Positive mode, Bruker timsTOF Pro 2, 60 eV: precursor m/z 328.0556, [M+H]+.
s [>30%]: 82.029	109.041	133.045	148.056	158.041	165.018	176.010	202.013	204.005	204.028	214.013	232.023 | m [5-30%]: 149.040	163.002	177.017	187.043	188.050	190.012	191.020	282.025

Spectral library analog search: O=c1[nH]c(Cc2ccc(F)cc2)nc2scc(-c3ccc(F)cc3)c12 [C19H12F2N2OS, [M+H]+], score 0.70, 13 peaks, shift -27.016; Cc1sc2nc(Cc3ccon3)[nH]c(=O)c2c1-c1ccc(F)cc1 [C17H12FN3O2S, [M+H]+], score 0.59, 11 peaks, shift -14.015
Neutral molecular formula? C16H10FN3O2S
What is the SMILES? O=c1[nH]c(Cc2ccon2)nc2scc(-c3ccc(F)cc3)c12
Title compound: 5-(4-fluorophenyl)-2-[(1,2-oxazol-3-yl)methyl]-3H,4H-thieno[2,3-d]pyrimidin-4-one
